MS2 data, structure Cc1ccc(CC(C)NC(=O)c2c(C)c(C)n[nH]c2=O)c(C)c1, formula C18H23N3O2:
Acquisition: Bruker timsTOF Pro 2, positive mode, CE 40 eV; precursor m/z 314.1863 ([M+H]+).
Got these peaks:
strong (>30%): 119.087 [C9H11+]
medium (5-30%): 147.118 [C11H15+] 151.051 [C7H7N2O2+]
weak (<5%): 91.055 [C7H7+] 105.071 [C8H9+]
Ion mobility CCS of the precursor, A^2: 171.8
